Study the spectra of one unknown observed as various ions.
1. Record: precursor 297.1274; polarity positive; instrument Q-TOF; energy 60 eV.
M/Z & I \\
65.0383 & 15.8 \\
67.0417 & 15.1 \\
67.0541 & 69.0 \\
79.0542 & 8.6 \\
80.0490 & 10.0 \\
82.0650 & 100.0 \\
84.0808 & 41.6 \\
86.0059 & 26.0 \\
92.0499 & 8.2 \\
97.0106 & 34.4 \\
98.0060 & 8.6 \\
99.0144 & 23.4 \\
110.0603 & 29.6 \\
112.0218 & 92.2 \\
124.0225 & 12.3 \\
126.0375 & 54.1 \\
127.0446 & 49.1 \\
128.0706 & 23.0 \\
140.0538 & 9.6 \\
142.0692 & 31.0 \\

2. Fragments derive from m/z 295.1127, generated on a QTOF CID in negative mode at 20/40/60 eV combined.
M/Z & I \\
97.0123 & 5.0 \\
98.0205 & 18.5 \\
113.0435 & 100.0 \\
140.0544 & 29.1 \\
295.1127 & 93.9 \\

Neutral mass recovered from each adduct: 296.1201 from 297.1274 as [M+H]+, 296.1200 from 295.1127 as [M-H]-.
Formula:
C14H20N2O3S
Major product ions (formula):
from the [M-H]- precursor, 140.0544 C7H10NS-
Enter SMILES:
CC(C)(C)c1ncsc1C(=O)N1CCC(C(=O)O)CC1
